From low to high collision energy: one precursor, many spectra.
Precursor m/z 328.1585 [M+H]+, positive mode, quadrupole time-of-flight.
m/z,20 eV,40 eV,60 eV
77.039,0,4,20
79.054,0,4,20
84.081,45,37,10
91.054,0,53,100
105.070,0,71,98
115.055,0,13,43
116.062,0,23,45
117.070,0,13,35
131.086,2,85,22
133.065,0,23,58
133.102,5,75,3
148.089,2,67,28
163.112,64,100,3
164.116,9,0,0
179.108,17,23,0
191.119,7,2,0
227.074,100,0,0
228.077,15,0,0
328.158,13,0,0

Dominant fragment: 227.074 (C11H15O3S+) at low energy, 91.054 (C7H7+) at high energy.
Note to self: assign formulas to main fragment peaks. 227.074 C11H15O3S+, 163.112 C11H15O+, 148.089 C10H12O+, 133.102 C10H13+, 131.086 C10H11+, 117.070 C9H9+, 105.070 C8H9+, 91.054 C7H7+
MolecularFormula: C16H25NO4S
Resolved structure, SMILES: c1c(C(C)C)c(OC)cc(C)c1S(=O)(=O)NCC1CCCO1
